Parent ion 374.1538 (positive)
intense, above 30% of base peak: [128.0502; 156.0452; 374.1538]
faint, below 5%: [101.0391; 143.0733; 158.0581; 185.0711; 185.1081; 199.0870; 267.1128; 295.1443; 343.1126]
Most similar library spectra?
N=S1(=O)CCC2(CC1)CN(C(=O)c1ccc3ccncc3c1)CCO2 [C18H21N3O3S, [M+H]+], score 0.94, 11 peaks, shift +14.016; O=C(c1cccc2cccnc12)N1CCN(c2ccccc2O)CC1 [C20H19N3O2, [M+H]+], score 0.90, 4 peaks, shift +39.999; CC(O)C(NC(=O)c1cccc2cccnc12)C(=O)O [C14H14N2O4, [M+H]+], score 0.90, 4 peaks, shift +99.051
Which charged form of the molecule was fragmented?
[M+H]+
Which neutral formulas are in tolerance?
C27H19NO (-0.4 ppm), C19H23N3O3S (+1.4 ppm), C10H28N7O2PS2 (-4.9 ppm), C19H20FN3O4 (+7.3 ppm), C12H24FN3O9 (-8.4 ppm); 86 CHNOPSFCl formulas within 10 ppm
Determine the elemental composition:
C19H23N3O3S
Fragment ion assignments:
199.0870 C12H11N2O+; 156.0452 C10H6NO+; 128.0502 C9H6N+
Precursor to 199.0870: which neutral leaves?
C7H13NO2S
Index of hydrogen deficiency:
10
Annotation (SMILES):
CN=S1(=O)CCC2(CC1)CN(C(=O)c1cccc3cnccc13)CCO2
Which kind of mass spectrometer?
Bruker timsTOF Pro 2
CE:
stepped 20/40/60 eV
CCS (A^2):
191.8
